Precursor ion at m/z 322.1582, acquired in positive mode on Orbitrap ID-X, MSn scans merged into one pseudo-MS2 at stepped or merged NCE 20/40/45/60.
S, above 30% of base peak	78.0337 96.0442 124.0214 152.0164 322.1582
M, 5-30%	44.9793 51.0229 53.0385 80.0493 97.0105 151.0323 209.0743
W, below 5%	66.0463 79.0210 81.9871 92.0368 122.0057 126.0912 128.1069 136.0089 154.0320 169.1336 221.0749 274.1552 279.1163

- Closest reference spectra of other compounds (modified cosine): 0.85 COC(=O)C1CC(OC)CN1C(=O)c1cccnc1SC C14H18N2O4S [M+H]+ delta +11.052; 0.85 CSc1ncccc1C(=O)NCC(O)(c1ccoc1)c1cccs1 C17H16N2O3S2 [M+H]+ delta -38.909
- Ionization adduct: [M+H]+
- Possible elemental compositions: C16H23N3O2S (-0.5 ppm), C10H22F3N3O5 (-0.7 ppm), C24H19N (-2.6 ppm); 16 CHNOPSFCl formulas within 5 ppm
- What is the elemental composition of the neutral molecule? C16H23N3O2S
- Which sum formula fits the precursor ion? C16H24N3O2S+
- Fragment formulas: 152.0164 C7H6NOS+, 124.0214 C6H6NS+, 96.0442 C5H6NO+, 78.0337 C5H4N+, 51.0229 C4H3+
- Annotation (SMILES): CSc1ncccc1C(=O)N1CCCN(C2CCOC2)CC1
- Chemical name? 1-[2-(methylsulfanyl)pyridine-3-carbonyl]-4-(oxolan-3-yl)-1,4-diazepane
